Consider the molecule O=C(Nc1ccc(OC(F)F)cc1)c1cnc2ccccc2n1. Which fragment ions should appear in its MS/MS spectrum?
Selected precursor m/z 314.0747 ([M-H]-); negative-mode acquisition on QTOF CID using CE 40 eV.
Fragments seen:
idx	Mass	intensity	annotation
1	102.035	100.0	C7H4N-
2	134.025	71.9	C7H4NO2-
3	129.046	41.8	C8H5N2-
4	116.015	2.3
